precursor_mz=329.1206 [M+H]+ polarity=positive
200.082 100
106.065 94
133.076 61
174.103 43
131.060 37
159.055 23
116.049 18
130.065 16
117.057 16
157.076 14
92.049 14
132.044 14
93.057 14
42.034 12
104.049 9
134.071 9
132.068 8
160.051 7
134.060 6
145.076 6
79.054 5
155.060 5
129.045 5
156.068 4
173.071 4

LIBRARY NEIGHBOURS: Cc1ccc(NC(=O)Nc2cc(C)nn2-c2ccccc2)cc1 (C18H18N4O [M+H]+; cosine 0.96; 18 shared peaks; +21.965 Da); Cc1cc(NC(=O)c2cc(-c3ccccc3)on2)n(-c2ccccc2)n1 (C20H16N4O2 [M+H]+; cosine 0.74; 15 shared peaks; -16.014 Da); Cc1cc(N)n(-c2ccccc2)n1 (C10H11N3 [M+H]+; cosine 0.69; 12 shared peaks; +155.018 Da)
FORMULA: C17H14F2N4O
GROUPS: urea, benzene ring, pyrazole, aryl fluoride
SMILES: Cc1cc(NC(=O)Nc2ccc(F)c(F)c2)n(-c2ccccc2)n1
INSTRUMENT: Orbitrap ID-X
COLLISION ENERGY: NCE 60%
